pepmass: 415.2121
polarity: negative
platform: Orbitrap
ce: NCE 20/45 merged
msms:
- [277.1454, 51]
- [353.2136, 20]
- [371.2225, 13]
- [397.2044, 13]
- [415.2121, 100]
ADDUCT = [M-H]-
PRECURSOR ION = C24H31O6-
FORMULA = C24H32O6
RDBE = 9
NP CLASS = Terpenoids / Steroids
SMILES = CC12CCC(O)CC1CCC1C2C(=O)C(O)C2(C)C(c3ccc(=O)oc3)CCC12O
